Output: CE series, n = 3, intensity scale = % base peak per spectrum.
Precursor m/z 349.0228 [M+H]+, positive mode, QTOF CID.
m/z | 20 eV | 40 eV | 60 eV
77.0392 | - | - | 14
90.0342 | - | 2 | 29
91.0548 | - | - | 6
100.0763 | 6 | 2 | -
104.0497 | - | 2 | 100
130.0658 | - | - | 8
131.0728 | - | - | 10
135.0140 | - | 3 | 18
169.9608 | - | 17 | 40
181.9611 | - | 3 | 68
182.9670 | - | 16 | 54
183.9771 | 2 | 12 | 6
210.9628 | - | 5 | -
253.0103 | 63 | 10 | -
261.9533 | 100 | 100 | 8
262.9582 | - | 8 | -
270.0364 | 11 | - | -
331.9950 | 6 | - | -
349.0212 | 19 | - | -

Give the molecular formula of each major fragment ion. 270.0364 C11H15BrN2O+, 261.9533 C8H9BrNO2S+, 253.0103 C11H12BrNO+, 183.9771 C7H7BrN+, 181.9611 C7H5BrN+, 169.9608 C6H5BrN+, 135.0140 C7H5NS+, 77.0392 C6H5+
Which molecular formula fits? C12H17BrN2O3S
Candidate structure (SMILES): CC(C)(CNc1c(Br)cccc1S(C)(=O)=O)C(N)=O
